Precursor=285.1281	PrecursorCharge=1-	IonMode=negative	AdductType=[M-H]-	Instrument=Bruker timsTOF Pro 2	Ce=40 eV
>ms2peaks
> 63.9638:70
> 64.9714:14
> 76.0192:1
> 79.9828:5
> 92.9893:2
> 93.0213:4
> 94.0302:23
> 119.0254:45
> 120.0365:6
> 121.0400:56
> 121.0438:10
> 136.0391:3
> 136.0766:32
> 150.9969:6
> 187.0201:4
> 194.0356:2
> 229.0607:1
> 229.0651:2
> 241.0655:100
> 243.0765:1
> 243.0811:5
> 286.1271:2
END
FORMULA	C13H22N2O3S
FRAGMENTS	241.0655 C10H13N2O3S-; 136.0766 C8H10NO-; 121.0400 C6H5N2O-; 119.0254 C6H3N2O-; 63.9638 O2S-
SMILES	CCCCS(=O)(=O)NCc1ccc(OC(C)C)nc1
NAME	N-{[6-(propan-2-yloxy)pyridin-3-yl]methyl}butane-1-sulfonamide
